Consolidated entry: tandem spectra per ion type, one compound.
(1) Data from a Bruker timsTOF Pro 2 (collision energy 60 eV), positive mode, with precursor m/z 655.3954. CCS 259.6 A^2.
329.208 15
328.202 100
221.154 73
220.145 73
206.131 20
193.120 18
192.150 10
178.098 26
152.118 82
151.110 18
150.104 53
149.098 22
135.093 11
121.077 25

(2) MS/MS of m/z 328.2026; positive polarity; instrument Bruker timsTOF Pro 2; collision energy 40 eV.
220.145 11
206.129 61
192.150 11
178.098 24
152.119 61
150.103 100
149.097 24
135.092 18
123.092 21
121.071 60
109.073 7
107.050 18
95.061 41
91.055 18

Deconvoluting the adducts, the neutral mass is 327.1941 from 655.3954 as [2M+H]+, 327.1953 from 328.2026 as [M+H]+.
1. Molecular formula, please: C19H25N3O2
2. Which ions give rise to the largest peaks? from the [2M+H]+ precursor, 328.202 C19H26N3O2+; 220.145 C12H18N3O+; 178.098 C9H12N3O+; 152.118 C8H14N3+; 150.104 C8H12N3+
3. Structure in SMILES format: CCC(Oc1ccccc1C)C(=O)N1CCCC(c2ncc[nH]2)C1
4. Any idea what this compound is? 1-[3-(1H-imidazol-2-yl)piperidin-1-yl]-2-(2-methylphenoxy)butan-1-one
